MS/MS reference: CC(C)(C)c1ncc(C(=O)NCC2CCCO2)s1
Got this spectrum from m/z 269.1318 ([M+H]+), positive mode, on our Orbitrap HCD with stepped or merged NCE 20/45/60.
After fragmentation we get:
5-30% at m/z 83.9903; 112.0218; 127.0451; 140.0530; 168.0478.
>30% at m/z 86.0059; 142.0686; 269.1317.
